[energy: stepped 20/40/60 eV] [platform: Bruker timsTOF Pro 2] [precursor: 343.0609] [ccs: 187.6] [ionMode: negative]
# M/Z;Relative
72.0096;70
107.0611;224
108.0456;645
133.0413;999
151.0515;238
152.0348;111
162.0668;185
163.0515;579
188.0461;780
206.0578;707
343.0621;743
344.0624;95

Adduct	[M-H]-
Formula	C16H13ClN4O3
Smiles	Cc1ccc(C(=O)NCc2nc(-c3ccc(Cl)cc3)no2)c(=O)[nH]1
